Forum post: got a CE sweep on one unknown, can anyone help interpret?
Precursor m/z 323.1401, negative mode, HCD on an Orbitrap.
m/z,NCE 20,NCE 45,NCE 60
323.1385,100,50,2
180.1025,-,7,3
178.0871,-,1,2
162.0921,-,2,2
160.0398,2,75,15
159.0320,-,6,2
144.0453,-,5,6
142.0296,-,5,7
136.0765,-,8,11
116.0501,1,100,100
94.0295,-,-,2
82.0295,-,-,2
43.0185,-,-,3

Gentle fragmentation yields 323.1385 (C19H19N2O3-) as the main ion, while stronger fragmentation makes 116.0501 (C8H6N-) the main ion.
- Which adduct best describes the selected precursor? [M-H]-
- What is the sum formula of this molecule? C19H20N2O3
- Suggested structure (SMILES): C1(=O)CN2C3CC(OC(=O)c4c[nH]c5ccccc45)CC2CC1C3
- Putative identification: dolasetron
